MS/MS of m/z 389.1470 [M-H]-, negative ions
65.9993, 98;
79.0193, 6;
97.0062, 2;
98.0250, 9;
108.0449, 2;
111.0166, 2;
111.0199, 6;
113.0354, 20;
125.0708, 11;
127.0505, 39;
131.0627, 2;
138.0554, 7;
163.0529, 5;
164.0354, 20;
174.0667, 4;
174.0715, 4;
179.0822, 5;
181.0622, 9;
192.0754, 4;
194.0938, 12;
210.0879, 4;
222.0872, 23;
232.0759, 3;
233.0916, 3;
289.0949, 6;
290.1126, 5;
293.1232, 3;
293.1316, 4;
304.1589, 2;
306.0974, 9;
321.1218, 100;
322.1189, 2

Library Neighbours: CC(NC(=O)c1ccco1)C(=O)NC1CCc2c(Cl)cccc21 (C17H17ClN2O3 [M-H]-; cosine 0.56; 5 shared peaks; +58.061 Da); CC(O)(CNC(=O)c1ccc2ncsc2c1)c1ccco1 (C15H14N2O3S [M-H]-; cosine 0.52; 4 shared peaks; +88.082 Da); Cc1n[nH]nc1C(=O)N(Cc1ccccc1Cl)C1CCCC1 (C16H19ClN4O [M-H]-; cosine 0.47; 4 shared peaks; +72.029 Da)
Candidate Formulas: C17H30Cl2F2O3 (+0.7 ppm), C18H22N4O6 (+0.9 ppm), C15H23FN4O7 (-2.1 ppm), C12H23N8O5P (+3.5 ppm), C14H23F5N4OS (+7.7 ppm); 120 CHNOPSFCl formulas within 10 ppm
Formula: C18H22N4O6
Rdbe: 10
Smiles: COc1cc(C(=O)N2CCCC2CNC(=O)C(C)NC(=O)c2ccco2)on1
Name: (2S)-2-[(furan-2-yl)formamido]-N-{[1-(3-methoxy-1,2-oxazole-5-carbonyl)pyrrolidin-2-yl]methyl}propanamide
Instrument: Bruker timsTOF Pro 2
Collision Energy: 40 eV
Ccs: 188.7
